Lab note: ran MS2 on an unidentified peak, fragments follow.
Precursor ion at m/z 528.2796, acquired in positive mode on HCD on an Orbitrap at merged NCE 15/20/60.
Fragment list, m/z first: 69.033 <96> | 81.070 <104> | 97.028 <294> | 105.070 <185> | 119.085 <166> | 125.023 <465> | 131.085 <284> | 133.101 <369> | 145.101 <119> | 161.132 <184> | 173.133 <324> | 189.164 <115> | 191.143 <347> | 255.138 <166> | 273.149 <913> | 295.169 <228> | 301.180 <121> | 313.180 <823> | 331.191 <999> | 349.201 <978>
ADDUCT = [M+NH4]+
FORMULA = C26H38O10
CLASS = Terpene glycosides
GROUPS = lactone; ketone; alcohol; glycoside
SMILES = C=C1CCC2C(C)(CO)C(OC3OC(CO)C(O)C(O)C3O)CCC2(C)C1C(=O)CC1=CCOC1=O
